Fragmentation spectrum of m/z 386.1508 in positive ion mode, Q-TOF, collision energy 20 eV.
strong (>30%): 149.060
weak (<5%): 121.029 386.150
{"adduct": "[M+H]+", "formula": "C23H19N3O3", "fragments": "149.060 C9H9O2+, 121.029 C7H5O2+", "smiles": "CCOc1ccccc1C(=O)Nc1ccccc1-c1nc2ccccc2nc1O"}
